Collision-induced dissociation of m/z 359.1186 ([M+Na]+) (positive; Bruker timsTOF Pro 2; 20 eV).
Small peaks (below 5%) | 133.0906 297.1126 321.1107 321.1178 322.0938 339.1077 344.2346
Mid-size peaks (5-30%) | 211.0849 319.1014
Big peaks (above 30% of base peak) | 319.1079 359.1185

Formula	C17H18F2N2O3
Groups	amide; methoxy; aniline nitrogen; benzene ring
Smiles	c1(NCc2ccccc2OC(F)F)cc(C(=O)NC)ccc1OC
